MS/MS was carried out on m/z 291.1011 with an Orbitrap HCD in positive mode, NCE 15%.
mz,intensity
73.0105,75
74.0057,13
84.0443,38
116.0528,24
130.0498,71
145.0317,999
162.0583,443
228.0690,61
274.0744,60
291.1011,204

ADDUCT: [M+H]+
CANDIDATE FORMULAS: C11H18N2O5S (+0.6 ppm), C13H15N4O2P (+1.9 ppm), C9H20FO7P (+2.6 ppm), C8H19FN2O6S (-3.3 ppm), C12H14N6OS (-4.0 ppm); 23 CHNOPSFCl formulas within 5 ppm
FORMULA: C11H18N2O5S
FRAGMENTS: 162.0583 C6H12NO2S+; 145.0317 C6H9O2S+; 73.0105 C3H5S+
NP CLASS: Amino acids and Peptides > Small peptides > Dipeptides
SMILES: C=CCSCC(NC(=O)CCC(N)C(=O)O)C(=O)O
NAME: gamma-Glutamyl-S-allylcysteine
MAIN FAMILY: Amaryllidaceae
